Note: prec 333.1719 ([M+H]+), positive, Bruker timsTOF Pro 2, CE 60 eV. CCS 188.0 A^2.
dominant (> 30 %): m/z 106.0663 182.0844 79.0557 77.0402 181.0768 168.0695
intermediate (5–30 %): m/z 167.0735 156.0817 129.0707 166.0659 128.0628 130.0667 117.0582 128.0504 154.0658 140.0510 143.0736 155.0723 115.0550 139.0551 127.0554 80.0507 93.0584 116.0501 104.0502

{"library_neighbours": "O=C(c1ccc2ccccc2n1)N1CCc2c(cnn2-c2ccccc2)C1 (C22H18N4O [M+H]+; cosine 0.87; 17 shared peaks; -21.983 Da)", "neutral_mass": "332.1637", "candidate_formulas": "C20H20N4O (+2.7 ppm), C12H24F4N4S (-3.5 ppm), C17H26F2O2S (+7.4 ppm), C11H23F3N4O4 (-7.6 ppm), C12H27F2N2O4P (-9.1 ppm); 42 CHNOPSFCl formulas within 10 ppm", "formula": "C20H20N4O", "fragments": "182.0844 C12H10N2+, 181.0768 C12H9N2+, 106.0663 C7H8N+, 79.0557 C6H7+, 77.0402 C6H5+", "smiles": "CCc1cccc(C(=O)N2CCc3c(cnn3-c3ccccc3)C2)n1", "name": "2-ethyl-6-{1-phenyl-1H,4H,5H,6H,7H-pyrazolo[4,3-c]pyridine-5-carbonyl}pyridine"}
